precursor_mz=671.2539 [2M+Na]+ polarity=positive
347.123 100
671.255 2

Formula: C15H20N2O6
Instrument: Bruker timsTOF Pro 2
Collision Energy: 20 eV
Ccs: 233.2
